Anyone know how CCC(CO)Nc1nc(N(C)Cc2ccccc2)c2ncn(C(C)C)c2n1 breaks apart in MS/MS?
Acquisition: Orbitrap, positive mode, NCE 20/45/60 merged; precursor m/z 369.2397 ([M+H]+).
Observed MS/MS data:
# >30%
91.0542,205.1202,206.1279,247.1672,369.2393
# 5-30%
164.0809,219.1359,248.1749
